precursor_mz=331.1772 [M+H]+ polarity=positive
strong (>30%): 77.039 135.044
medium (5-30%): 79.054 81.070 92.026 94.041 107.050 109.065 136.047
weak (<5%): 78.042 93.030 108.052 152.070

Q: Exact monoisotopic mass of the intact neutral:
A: 330.1692
Q: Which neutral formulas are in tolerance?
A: C11H28Cl2N6O (-0.7 ppm), C17H22N4O3 (+2.2 ppm), C10H19FN10O2 (+6.9 ppm), C14H26N4O3S (-8.0 ppm); 39 CHNOPSFCl formulas within 10 ppm
Q: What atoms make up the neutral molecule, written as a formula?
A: C17H22N4O3
Q: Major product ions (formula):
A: 135.044 C8H7O2+; 107.050 C7H7O+; 77.039 C6H5+
Q: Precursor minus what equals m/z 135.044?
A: C9H16N4O
Q: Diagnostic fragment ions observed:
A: 135.044 = methylenedioxybenzyl or methoxybenzoyl; 77.039 = phenyl
Q: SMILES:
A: O=C(NC1CCCCC1n1cc(CO)nn1)c1ccc(OC)cc1
Q: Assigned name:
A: N-[(1S,2R)-2-[4-(hydroxymethyl)-1H-1,2,3-triazol-1-yl]cyclohexyl]-4-methoxybenzamide
Q: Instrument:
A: Bruker timsTOF Pro 2
Q: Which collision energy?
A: 60 eV
Q: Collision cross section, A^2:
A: 182.1
